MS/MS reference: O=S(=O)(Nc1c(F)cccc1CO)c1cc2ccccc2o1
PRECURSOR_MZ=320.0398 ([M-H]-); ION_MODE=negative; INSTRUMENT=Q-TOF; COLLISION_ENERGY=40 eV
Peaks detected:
• 90.036 / 79
• 110.041 / 170 (C6H5FN-)
• 116.027 / 94 (C8H4O-)
• 117.034 / 999 (C8H5O-)
• 131.038 / 207
• 133.029 / 732
• 138.035 / 37
• 150.036 / 165
• 196.991 / 37
• 197.065 / 59
• 198.072 / 87
• 206.061 / 105
• 218.061 / 43
• 225.060 / 40
• 226.068 / 389
• 236.052 / 33
• 238.068 / 114
• 290.030 / 37 (C14H9FNO3S-)
• 318.026 / 166
• 320.042 / 165 (C15H11FNO4S-)
CCS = 167.2
